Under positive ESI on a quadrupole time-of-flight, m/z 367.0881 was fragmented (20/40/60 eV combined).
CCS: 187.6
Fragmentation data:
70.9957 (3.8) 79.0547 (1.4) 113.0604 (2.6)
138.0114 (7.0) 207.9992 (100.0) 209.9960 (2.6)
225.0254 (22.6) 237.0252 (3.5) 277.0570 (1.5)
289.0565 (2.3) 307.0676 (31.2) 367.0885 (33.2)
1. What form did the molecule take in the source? [M+H]+
2. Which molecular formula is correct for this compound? C17H19ClN2O3S
3. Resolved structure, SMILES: O=C(O)CC1(NCc2csc(-c3ccc(Cl)cc3)n2)CCOCC1
